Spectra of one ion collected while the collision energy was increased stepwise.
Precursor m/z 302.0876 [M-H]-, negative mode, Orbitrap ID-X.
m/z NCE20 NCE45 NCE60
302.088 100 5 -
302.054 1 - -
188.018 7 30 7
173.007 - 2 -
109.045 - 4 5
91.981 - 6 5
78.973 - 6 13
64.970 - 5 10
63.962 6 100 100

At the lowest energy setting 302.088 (C13H17FNO4S-) is the base peak; at the highest, 63.962 (O2S-) is.
1. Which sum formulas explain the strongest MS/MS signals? 188.018 C10H6NOS-; 63.962 O2S-
2. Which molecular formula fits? C13H18FNO4S
3. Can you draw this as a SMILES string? O=S(=O)(Cc1cccc(F)c1)NCC1(O)CCOCC1
